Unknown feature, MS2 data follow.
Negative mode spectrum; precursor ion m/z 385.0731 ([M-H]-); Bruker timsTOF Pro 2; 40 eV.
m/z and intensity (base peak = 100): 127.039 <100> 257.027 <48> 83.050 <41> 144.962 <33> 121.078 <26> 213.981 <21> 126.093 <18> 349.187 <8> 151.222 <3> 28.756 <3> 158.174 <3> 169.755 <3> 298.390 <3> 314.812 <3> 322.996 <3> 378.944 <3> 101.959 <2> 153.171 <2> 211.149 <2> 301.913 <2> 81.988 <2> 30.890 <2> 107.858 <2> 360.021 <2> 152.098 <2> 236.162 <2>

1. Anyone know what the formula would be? C17H20Cl2N2O4
2. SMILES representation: C(C(=O)O)C(C)CC(=O)N1CCN(C(=O)c2cc(Cl)cc(Cl)c2)CC1
3. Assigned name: 5-[4-(3,5-dichlorobenzoyl)piperazin-1-yl]-3-methyl-5-oxopentanoic acid
